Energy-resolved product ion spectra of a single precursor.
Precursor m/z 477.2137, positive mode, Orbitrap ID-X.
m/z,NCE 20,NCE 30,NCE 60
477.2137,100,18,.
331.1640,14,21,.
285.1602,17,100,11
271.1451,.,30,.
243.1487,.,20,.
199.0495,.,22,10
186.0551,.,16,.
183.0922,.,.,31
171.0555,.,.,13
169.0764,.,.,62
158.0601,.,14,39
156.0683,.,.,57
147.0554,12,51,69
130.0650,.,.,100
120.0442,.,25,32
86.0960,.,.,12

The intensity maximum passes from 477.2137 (C26H29N4O5+) at low energy to 130.0650 (C9H8N+) at high energy.
adduct: [M+H]+
fragments: 285.1602 C17H21N2O2+; 271.1451 C16H19N2O2+; 243.1487 C15H19N2O+; 186.0551 C11H8NO2+; 183.0922 C12H11N2+; 171.0555 C10H7N2O+; 169.0764 C11H9N2+; 158.0601 C10H8NO+
formula: C26H28N4O5
class: Carboxylic acids and derivatives / Amino acids, peptides, and analogues
smiles: COC(=O)C(CC1(O)c2ccccc2N2C(=O)C(CC(C)C)NC21)n1cnc2ccccc2c1=O
